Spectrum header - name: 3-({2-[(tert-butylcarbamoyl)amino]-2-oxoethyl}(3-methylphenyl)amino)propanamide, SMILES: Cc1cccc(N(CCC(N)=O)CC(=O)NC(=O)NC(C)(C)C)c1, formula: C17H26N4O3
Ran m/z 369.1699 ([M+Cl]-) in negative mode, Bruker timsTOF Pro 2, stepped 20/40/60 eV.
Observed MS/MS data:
{"ions": [[163.0874, 100], [234.1241, 18], [145.0763, 9], [333.1952, 8], [189.0439, 4], [263.1523, 3], [145.0816, 2], [217.0979, 2]]}
CCS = 193.4
